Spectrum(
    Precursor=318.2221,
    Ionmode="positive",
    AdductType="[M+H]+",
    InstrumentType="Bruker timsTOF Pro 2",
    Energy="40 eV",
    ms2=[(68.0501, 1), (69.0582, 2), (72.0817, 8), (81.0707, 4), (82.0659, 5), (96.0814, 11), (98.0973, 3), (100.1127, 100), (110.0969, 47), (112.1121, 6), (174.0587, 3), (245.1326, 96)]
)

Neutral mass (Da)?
317.2137
What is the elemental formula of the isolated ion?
C15H32N3O2S+
Q: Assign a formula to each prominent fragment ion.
245.1326 C11H21N2O2S+, 110.0969 C7H12N+, 100.1127 C6H14N+, 96.0814 C6H10N+, 72.0817 C4H10N+
What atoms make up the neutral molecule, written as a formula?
C15H31N3O2S
Please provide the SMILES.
CCN(CC)CCN1CCC(S(=O)(=O)N2CCCC2)CC1
